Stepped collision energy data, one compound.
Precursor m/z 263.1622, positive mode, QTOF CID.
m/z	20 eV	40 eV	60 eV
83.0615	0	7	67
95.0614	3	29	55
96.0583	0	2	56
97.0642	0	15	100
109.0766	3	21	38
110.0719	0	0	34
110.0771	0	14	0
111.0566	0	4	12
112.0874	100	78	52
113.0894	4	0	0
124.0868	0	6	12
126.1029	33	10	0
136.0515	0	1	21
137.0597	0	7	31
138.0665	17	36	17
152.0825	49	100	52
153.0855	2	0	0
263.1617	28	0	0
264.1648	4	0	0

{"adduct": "[M+H]+", "fragments": "152.0825 C7H10N3O+, 138.0665 C6H8N3O+, 136.0515 C6H6N3O+, 126.1029 C6H12N3+, 124.0868 C6H10N3+, 112.0874 C5H10N3+, 110.0719 C5H8N3+, 109.0766 C6H9N2+", "formula": "C12H18N6O", "smiles": "Cc1nn(C)c(C)c1NC(=O)Nc1cc(C)n(C)n1"}
